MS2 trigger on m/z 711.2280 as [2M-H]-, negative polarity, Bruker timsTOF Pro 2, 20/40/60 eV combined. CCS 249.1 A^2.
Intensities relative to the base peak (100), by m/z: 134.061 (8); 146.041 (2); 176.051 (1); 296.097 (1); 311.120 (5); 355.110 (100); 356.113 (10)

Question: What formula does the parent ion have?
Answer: C38H33F2N4O8-
Question: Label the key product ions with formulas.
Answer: 355.110 C19H16FN2O4-; 311.120 C18H16FN2O2-; 134.061 C8H8NO-
Question: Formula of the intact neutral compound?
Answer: C19H17FN2O4
Question: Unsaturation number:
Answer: 12
Question: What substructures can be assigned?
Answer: carboxylic acid; amide; lactam; benzene ring; aryl fluoride
Question: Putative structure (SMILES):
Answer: c1cccc(N2CCC(N(C)C(=O)c3cccc(C(=O)O)c3)C2=O)c1F
